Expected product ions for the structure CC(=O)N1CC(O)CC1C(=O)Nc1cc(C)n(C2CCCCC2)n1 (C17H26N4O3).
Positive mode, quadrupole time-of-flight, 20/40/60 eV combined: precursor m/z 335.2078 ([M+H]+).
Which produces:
mz,intensity,formula
68.0491,16,C4H6N+
86.0597,100,C4H8NO+
98.0719,6,C4H8N3+
128.0710,50,C6H10NO2+
156.0658,16,C7H10NO3+
180.1503,14,C10H18N3+
204.1499,8,C12H18N3+
317.1981,13,C17H25N4O2+
335.2088,57,C17H27N4O3+
